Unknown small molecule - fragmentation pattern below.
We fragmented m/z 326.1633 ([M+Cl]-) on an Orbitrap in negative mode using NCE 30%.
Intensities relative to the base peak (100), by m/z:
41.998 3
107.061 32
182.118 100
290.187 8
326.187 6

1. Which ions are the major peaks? 290.187 C16H24N3O2-, 182.118 C10H16NO2-, 107.061 C6H7N2-, 41.998 CNO-
2. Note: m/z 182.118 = C10H16NO2-
3. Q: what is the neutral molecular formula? C16H25N3O2
4. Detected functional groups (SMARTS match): alcohol, urea, pyridine
5. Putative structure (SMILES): Cc1cnccc1NC(=O)NC(C)(CO)C1CCCCC1
